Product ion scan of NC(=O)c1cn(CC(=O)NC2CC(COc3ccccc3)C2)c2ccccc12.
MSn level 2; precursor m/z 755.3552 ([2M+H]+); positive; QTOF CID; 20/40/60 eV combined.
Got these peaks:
**S (30-100%)** 378.1814
**M (5-30%)** 130.0656,175.0869,241.1344,335.1758,361.1555
**W (0-5%)** 173.0719,201.0647,284.1396
Collision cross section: 271.2
